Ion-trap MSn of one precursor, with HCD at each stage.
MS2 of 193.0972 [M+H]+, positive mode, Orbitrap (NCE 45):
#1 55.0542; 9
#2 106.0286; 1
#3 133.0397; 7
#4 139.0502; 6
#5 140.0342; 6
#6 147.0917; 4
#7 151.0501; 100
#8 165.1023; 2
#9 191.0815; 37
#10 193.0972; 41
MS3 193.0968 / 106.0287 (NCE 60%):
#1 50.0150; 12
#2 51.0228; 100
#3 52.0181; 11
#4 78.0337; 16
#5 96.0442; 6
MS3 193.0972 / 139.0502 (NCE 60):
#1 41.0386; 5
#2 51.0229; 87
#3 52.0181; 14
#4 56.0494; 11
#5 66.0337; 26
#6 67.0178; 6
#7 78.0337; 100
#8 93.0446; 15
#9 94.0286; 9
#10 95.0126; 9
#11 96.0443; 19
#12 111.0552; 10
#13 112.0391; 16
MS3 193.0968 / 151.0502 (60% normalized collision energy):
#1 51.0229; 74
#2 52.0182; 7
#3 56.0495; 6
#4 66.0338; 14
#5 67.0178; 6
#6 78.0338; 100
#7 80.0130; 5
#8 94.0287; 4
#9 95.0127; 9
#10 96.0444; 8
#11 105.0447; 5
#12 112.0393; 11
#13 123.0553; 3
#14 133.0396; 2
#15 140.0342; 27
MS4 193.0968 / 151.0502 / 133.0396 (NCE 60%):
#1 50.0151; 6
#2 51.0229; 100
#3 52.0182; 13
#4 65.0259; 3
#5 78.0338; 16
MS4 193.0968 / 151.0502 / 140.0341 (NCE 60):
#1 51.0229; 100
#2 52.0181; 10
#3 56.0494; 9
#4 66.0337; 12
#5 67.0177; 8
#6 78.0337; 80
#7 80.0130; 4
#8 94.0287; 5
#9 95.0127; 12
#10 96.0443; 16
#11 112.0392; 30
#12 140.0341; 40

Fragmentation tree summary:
C10H13N2O2+, minus C4H9NO gives C6H4NO+
C10H13N2O2+, minus C4H6 gives C6H7N2O2+
C10H13N2O2+, minus C3H6 gives C7H7N2O2+, minus H2O gives C7H5N2O+
Which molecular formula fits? C10H12N2O2
Which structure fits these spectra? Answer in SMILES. O=C(O)c1ccc(N2CCCC2)nc1
